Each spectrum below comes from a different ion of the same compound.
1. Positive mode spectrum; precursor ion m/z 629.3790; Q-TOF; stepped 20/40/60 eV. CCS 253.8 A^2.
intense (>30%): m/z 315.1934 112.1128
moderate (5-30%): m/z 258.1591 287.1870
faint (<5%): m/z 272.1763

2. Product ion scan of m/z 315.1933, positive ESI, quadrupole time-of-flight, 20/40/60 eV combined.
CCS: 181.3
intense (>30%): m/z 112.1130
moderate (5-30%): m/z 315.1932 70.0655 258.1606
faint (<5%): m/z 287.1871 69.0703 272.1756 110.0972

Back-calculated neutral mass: 314.1859 from 629.3790 as [2M+H]+, 314.1860 from 315.1933 as [M+H]+.
Molecular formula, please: C16H22N6O. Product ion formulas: from the [2M+H]+ precursor, 315.1934 C16H23N6O+, 112.1128 C7H14N+. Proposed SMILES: n1nc(-c2cccc(NC(=O)CN3CCC(C)CC3)c2)n(C)n1. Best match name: N-[3-(1-methyl-1H-1,2,3,4-tetrazol-5-yl)phenyl]-2-(4-methylpiperidin-1-yl)acetamide.
